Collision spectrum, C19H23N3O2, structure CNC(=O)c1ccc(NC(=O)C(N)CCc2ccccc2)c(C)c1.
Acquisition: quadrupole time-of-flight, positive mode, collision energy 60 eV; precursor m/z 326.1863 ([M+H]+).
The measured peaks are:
strong (>30%): 117.0704 93.0569 91.0548
medium (5-30%): 134.0613 106.0644 103.0563 78.0436 77.0385
